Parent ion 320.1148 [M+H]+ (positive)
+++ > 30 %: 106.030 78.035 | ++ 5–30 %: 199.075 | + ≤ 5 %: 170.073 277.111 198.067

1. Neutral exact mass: 319.1069
2. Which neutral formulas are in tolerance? C17H13N5O2 (+1.9 ppm), C9H23ClFN5S2 (+2.4 ppm), C17H21NOS2 (+3.3 ppm), C9H17F4N5OS (-4.6 ppm), C11H15F2N5O4 (-5.3 ppm); 52 CHNOPSFCl formulas within 10 ppm
3. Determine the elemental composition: C17H13N5O2
4. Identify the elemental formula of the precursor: C17H14N5O2+
5. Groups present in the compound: benzene ring, pyridine, imidazole
6. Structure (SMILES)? Cc1c[nH]c(=O)n1-c1cccc(-c2noc(-c3cccnc3)n2)c1
7. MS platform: Bruker timsTOF Pro 2
8. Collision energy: 40 eV
9. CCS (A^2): 182.8
